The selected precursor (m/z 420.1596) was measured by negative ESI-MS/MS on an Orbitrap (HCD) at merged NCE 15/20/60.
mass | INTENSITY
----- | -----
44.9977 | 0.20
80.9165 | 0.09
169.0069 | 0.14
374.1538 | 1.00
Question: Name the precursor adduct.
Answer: [M+HCOO]-
Question: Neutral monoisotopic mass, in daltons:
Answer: 375.1617
Question: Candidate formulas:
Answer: C19H25N3O3S (-0.7 ppm), C22H21F4N (+1.0 ppm), C20H26NO4P (+3.9 ppm); 39 CHNOPSFCl formulas within 5 ppm
Question: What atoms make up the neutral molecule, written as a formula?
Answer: C19H25N3O3S
Question: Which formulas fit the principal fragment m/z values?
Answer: 374.1538 C19H24N3O3S-, 169.0069 C6H5N2O2S-
Question: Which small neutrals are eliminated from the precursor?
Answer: CH2O2 (formic acid from the adduct) to 374.1538
Question: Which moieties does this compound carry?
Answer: sulfonamide; benzene ring; pyridine
Question: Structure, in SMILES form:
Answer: CN(C)S(=O)(=O)c1ccc(NCC2(c3ccccc3)CCOCC2)nc1
